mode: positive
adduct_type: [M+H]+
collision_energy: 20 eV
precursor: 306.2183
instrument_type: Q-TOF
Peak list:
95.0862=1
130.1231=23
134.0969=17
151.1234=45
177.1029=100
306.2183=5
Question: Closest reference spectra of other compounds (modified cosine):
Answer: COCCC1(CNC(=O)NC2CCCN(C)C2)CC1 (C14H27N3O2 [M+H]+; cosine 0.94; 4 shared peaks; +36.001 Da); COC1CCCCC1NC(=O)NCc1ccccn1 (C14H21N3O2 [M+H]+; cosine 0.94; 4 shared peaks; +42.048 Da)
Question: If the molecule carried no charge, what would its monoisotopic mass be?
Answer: 305.2103
Question: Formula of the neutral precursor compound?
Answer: C17H27N3O2
Question: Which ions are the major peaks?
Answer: 177.1029 C10H13N2O+, 151.1234 C9H15N2+, 134.0969 C9H12N+, 130.1231 C7H16NO+
Question: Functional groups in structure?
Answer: alcohol; urea; pyridine
Question: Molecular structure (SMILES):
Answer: CC(C)C(NC(=O)NC1CCCCC1CO)c1ccccn1
